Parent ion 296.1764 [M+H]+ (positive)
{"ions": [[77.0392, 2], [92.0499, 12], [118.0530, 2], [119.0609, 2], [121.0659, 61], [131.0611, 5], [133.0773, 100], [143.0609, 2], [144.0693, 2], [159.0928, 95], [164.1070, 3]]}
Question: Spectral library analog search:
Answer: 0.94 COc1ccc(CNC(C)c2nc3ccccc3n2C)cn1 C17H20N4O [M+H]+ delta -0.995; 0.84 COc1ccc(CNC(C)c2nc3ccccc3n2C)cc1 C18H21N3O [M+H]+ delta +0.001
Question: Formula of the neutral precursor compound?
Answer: C18H21N3O
Question: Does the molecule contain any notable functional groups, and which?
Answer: alcohol; secondary amine; benzene ring; imidazole
Question: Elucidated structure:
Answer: CC(NCc1cccc(CO)c1)c1nc2ccccc2n1C
Question: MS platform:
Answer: Bruker timsTOF Pro 2
Question: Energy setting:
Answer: 40 eV
Question: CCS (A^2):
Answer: 161.3
